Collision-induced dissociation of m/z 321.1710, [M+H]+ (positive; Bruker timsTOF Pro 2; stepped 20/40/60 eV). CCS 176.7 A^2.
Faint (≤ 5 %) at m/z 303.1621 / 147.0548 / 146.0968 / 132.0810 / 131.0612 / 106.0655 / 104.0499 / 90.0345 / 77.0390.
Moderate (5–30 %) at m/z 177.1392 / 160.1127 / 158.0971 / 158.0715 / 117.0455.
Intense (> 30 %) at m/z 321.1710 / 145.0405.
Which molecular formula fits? C19H20N4O. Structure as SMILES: O=C(NCC1CCN(c2ccccc2)C1)c1c[nH]c2cccnc12. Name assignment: N-[(1-phenylpyrrolidin-3-yl)methyl]-1H-pyrrolo[3,2-b]pyridine-3-carboxamide.
